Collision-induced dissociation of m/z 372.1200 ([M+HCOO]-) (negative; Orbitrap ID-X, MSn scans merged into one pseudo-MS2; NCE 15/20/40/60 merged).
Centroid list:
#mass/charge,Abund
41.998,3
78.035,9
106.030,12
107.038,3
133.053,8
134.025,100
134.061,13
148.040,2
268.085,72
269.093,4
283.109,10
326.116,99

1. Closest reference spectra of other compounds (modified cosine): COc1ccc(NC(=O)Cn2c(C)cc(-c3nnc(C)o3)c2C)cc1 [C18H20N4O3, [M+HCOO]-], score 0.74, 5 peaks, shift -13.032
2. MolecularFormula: C17H17N3O4
3. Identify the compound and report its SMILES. C(Oc1ccc(NC(=O)c2cc(C3CC3)[nH]c(=O)c2)cc1)C(N)=O
4. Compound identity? N-[4-(carbamoylmethoxy)phenyl]-6-cyclopropyl-2-oxo-1,2-dihydropyridine-4-carboxamide
